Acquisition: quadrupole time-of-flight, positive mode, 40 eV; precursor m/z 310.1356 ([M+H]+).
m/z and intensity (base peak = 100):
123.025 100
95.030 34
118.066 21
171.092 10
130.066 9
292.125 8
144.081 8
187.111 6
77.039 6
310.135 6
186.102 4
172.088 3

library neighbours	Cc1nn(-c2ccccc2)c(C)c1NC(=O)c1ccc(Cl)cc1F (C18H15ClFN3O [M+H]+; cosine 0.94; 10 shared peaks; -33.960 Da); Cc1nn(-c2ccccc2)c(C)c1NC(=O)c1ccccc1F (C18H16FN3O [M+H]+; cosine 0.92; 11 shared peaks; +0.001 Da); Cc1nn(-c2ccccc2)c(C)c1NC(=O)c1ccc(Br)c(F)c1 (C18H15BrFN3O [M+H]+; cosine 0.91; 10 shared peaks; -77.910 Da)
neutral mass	309.1277
formula	C18H16FN3O
precursor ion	C18H17FN3O+
fragments	292.125 C18H15FN3+, 186.102 C11H12N3+, 171.092 C11H11N2+, 123.025 C7H4FO+, 95.030 C6H4F+, 77.039 C6H5+
neutral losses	H2O (water) to 292.125
groups	amide, benzene ring, pyrazole, aryl fluoride
smiles	Cc1nn(-c2ccccc2)c(C)c1NC(=O)c1cccc(F)c1
